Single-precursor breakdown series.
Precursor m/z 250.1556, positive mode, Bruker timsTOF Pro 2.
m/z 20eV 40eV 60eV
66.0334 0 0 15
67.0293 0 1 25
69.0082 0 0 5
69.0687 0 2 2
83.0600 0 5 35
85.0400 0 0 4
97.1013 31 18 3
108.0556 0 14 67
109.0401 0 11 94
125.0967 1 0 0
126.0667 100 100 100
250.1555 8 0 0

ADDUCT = [M+H]+
FRAGMENTS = 126.0667 C5H8N3O+; 109.0401 C5H5N2O+; 108.0556 C5H6N3+; 97.1013 C7H13+; 83.0600 C4H7N2+; 67.0293 C3H3N2+; 66.0334 C4H4N+
FORMULA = C13H19N3O2
SMILES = Cc1cc(NC(=O)C2CCCCCC2)nc(=O)[nH]1
